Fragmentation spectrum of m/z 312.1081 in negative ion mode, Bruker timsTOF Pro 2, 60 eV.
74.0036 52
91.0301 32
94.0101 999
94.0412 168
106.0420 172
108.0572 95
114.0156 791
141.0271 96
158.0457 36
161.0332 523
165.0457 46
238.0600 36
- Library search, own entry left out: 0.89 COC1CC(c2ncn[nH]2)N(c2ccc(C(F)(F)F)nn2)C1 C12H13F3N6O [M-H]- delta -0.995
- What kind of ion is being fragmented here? [M-H]-
- Which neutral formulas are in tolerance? C13H14F3N5O (+1.1 ppm), C15H23NO2S2 (-5.3 ppm), C13H19F4NOS (+9.7 ppm); 38 CHNOPSFCl formulas within 10 ppm
- Determine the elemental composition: C13H14F3N5O
- Fragment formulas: 161.0332 C6H4F3N2-, 141.0271 C6H3F2N2-, 108.0572 C5H6N3-, 94.0412 C4H4N3-, 74.0036 C5N-
- Neutral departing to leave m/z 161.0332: C7H9N3O
- What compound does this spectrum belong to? 2-[(2S,4R)-4-methoxy-2-(1H-1,2,4-triazol-5-yl)pyrrolidin-1-yl]-5-(trifluoromethyl)pyridine
- Structure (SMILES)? COC1CC(c2ncn[nH]2)N(c2ccc(C(F)(F)F)cn2)C1
